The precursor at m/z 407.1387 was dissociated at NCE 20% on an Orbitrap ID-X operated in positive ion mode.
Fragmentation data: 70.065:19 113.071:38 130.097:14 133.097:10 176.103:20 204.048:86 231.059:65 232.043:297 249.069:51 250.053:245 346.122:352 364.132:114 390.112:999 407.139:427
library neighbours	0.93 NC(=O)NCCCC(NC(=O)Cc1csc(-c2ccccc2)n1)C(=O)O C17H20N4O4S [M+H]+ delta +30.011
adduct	[M+H]+
formula	C18H22N4O5S
fragments	390.112 C18H20N3O5S+, 364.132 C17H22N3O4S+, 346.122 C17H20N3O3S+, 249.069 C12H13N2O2S+, 232.043 C12H10NO2S+, 231.059 C12H11N2OS+, 204.048 C11H10NOS+, 113.071 C5H9N2O+
smiles	COc1ccccc1-c1nc(CC(=O)NC(CCCNC(N)=O)C(=O)O)cs1
